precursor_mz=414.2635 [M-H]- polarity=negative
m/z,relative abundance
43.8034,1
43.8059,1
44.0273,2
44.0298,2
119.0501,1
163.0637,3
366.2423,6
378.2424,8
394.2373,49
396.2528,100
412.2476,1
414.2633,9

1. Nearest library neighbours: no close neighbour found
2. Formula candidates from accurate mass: C21H33N7O2 (+2.9 ppm), C25H37NO4 (-3.6 ppm), C16H39FN5O4P (-3.8 ppm), C17H39ClFN5O3 (-4.3 ppm), C13H37N9O4S (+4.5 ppm); 18 CHNOPSFCl formulas within 5 ppm
3. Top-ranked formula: C25H37NO4
4. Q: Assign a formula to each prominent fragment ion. 396.2528 C25H34NO3-, 378.2424 C25H32NO2-, 366.2423 C24H32NO2-
5. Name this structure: salmeterol
6. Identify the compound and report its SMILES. OCc1cc(C(O)CNCCCCCCOCCCCc2ccccc2)ccc1O
7. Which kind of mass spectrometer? Orbitrap ID-X
8. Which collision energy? NCE 30%
